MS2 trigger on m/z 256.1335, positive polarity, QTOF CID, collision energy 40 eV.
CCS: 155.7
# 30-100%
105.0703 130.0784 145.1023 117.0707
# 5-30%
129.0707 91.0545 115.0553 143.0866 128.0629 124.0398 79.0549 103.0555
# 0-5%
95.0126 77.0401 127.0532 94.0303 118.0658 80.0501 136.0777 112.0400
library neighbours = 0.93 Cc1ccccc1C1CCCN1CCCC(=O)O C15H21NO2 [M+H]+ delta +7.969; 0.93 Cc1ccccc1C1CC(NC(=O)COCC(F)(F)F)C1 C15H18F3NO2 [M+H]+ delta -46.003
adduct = [M+H-H2O]+
neutral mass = 273.1365
candidate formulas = C7H21FN5O3P (+0.7 ppm), C16H19NO3 (+1.1 ppm), C11H22F3NOS (-2.3 ppm), C11H19F4NO2 (+5.8 ppm), C10H21F2NO5 (-7.3 ppm); 13 CHNOPSFCl formulas within 10 ppm
formula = C16H19NO3
diagnostic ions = 91.0545 = benzyl/tropylium
groups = carboxylic acid, amide, benzene ring, pyrrolidine
smiles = Cc1ccccc1C1CCCN1C(=O)C1CC1C(=O)O
